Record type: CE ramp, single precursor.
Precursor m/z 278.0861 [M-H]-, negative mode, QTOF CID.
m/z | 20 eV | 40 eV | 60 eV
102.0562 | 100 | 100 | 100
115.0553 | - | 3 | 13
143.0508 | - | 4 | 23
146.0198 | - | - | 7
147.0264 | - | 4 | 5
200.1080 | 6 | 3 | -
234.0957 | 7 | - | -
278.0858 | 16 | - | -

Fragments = 143.0508 C10H7O-; 115.0553 C9H7-; 102.0562 C4H8NO2-
Formula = C14H17NO3S
Smiles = CC(C(=O)O)N(C)C(=O)C1SCCc2ccccc21
Name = 2-[1-(3,4-dihydro-1H-2-benzothiopyran-1-yl)-N-methylformamido]propanoic acid
